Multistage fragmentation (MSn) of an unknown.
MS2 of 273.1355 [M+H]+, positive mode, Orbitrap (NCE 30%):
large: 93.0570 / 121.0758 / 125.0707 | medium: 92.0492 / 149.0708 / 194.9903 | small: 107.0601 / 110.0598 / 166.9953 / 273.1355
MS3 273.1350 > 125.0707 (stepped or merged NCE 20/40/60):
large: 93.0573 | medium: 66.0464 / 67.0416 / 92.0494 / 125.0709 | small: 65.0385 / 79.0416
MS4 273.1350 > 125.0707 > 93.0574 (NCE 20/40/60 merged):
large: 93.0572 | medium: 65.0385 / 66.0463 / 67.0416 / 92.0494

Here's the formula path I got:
C14H17N4O2+ -(C8H8N2O)-> C6H9N2O+ -(H2NO)-> C6H7N+
1. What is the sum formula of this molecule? C14H16N4O2
2. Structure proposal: O=C(NOCc1cccnc1)C1CCCc2cn[nH]c21
